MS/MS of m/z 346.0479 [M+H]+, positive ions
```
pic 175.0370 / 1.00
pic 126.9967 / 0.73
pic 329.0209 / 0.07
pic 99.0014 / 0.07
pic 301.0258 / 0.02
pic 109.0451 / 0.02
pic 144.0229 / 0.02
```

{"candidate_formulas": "C12H15ClF3NO3S (-2.0 ppm), C13H10F3N3O3S (+3.3 ppm), C10H14F3N3O3S2 (-6.5 ppm), C12H9F6NO4 (-8.6 ppm); 115 CHNOPSFCl formulas within 10 ppm", "formula": "C13H10F3N3O3S", "fragments": "329.0209 C13H8F3N2O3S+, 175.0370 C8H6F3O+, 99.0014 C3H3N2S+", "rdbe": "9", "smiles": "NC(=O)c1csc(NC(=O)Cc2ccc(OC(F)(F)F)cc2)n1", "instrument": "Bruker timsTOF Pro 2", "collision_energy": "40 eV", "ccs": "176.3"}
